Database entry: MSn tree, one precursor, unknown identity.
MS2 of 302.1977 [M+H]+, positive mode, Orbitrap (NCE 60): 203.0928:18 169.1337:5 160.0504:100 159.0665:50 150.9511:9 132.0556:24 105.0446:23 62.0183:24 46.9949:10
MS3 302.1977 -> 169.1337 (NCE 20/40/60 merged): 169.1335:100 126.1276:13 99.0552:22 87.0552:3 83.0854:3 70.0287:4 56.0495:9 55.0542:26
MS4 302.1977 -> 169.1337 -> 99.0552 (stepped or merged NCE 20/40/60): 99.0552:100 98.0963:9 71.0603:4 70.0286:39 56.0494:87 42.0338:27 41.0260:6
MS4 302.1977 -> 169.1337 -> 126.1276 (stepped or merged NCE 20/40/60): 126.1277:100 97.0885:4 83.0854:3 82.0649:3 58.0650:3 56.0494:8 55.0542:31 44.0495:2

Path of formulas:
C16H24N5O+ -(C7H7N3)-> C9H17N2O+ -(C5H10)-> C4H7N2O+
C16H24N5O+ -(C7H7N3)-> C9H17N2O+ -(CHNO)-> C8H16N+
State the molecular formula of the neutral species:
C16H23N5O
Structure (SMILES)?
CC1CCCN(CCNC(=O)c2c(N)nn3ccccc23)C1
